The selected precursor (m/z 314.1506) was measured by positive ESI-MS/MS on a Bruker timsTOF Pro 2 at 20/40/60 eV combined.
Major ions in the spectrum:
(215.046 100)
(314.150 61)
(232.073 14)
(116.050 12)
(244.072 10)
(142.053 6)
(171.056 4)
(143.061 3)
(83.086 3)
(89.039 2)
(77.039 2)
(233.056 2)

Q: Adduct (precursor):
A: [M+H]+
Q: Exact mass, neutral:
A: 313.1426
Q: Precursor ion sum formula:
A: C17H20N3O3+
Q: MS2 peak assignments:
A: 244.072 C12H10N3O3+; 232.073 C11H10N3O3+; 215.046 C11H7N2O3+; 171.056 C10H7N2O+; 143.061 C9H7N2+; 142.053 C9H6N2+
Q: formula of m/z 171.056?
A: C10H7N2O+
Q: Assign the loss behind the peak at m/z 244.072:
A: C5H10
Q: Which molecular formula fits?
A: C17H19N3O3
Q: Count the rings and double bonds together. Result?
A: 10
Q: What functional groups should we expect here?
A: carboxylic acid, amide, benzene ring, pyrrolidine, pyrazole
Q: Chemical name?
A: 3-(2,2-dimethylpyrrolidine-1-carbonyl)-1-phenyl-1H-pyrazole-5-carboxylic acid
Q: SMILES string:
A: CC1(C)CCCN1C(=O)c1cc(C(=O)O)n(-c2ccccc2)n1
